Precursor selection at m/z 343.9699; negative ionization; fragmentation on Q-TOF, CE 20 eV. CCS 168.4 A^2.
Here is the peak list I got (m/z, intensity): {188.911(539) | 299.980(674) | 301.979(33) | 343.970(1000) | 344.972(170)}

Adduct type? [M-H]-. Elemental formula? C13H13BrClNO3. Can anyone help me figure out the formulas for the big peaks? 299.980 C12H12BrClNO-, 188.911 C6H3BrCl-. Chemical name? 1-(4-bromo-2-chlorobenzoyl)piperidine-3-carboxylic acid. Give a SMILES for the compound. O=C(O)C1CCCN(C(=O)c2ccc(Br)cc2Cl)C1.
